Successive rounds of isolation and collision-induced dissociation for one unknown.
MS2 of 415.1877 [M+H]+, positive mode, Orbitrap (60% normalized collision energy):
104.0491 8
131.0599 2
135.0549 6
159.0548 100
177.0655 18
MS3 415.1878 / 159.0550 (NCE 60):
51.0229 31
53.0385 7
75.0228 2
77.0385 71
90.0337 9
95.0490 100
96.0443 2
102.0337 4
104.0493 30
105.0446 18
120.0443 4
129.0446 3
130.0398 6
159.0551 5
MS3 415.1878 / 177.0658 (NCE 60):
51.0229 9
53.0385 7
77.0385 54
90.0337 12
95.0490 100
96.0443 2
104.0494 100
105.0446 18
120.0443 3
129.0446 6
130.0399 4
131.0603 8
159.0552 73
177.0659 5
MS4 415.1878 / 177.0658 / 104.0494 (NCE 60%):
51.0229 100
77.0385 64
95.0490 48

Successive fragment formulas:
C23H23N6O2+, minus C14H16N4O gives C9H7N2O+
C23H23N6O2+, minus C14H14N4 gives C9H9N2O2+, minus C2H3NO2 gives C7H6N+
Which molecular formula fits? C23H22N6O2. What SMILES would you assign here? Cc1cc(NC(=O)c2nn(C)c3ccccc23)ccc1NC(=O)c1cnn2c1CCC2.
